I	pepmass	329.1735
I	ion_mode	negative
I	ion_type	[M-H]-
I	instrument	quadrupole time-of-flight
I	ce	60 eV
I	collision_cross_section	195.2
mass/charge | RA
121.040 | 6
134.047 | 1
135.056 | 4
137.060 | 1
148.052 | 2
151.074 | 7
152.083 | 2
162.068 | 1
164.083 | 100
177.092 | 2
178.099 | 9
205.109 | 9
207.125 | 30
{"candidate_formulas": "C16H22N6O2 (+1.1 ppm), C10H24F2N6O4 (-5.9 ppm), C18H31ClOS (+7.2 ppm); 36 CHNOPSFCl formulas within 10 ppm", "formula": "C16H22N6O2", "fragments": "207.125 C10H15N4O-; 205.109 C10H13N4O-; 178.099 C9H12N3O-; 164.083 C8H10N3O-; 121.040 C6H5N2O-", "smiles": "Cc1cnn(CC(=O)N2CCC(c3cc(O)nc(N(C)C)n3)C2)c1"}
